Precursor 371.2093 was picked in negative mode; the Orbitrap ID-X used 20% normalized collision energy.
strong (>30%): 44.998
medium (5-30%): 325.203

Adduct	[M+HCOO]-
Formula	C19H26N4O
Neutral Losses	CH2O2 (formic acid from the adduct) to 325.203
Smiles	CCc1cccc(CC(=O)NCC2CNCC2c2cncn2C)c1
